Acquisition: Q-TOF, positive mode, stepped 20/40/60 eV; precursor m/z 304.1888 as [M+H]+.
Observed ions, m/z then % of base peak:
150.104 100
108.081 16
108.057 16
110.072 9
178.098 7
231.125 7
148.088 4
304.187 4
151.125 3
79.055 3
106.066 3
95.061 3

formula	C14H21N7O
smiles	CCNCc1cn(C2CCCN(c3cnn(C)c3)C2=O)nn1
